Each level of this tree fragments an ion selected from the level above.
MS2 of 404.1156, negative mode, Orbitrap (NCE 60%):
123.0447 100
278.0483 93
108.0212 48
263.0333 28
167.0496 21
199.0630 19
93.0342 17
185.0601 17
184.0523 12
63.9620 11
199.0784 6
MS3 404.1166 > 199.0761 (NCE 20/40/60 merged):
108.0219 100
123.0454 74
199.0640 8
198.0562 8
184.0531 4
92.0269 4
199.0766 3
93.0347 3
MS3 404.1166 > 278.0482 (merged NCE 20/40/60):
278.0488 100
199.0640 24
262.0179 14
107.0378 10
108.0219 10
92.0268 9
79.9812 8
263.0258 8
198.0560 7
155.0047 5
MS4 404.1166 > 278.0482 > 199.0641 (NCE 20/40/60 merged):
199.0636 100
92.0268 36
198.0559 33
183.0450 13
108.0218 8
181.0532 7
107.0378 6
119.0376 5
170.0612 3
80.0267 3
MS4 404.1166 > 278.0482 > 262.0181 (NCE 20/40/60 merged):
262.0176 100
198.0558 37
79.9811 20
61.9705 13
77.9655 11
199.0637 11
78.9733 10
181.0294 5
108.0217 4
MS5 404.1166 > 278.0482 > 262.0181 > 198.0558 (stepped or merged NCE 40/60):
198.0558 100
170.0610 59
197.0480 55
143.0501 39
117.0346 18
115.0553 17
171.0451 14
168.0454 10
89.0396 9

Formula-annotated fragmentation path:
C20H22NO6S- -(C7H11NO4S)-> C13H11O2-
C20H22NO6S- -(C7H10O2)-> C13H12NO4S- -(CH4)-> C12H8NO4S-
- Determine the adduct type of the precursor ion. [M-H]-
- From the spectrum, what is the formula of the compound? C20H23NO6S
- Deduced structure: COc1ccccc1Oc1ccc(S(=O)(=O)NC2(C(=O)O)CCCCC2)cc1
